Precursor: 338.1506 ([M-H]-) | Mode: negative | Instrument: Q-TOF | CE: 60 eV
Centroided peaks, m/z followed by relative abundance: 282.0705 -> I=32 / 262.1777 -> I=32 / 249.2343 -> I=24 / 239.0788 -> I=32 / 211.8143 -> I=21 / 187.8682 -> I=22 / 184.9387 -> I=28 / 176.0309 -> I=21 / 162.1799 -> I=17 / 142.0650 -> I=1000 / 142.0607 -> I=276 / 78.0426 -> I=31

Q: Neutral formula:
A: C19H21N3O3
Q: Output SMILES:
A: CCN1CC(C(=O)NCC(=O)Nc2cccc3ccccc23)CC1=O
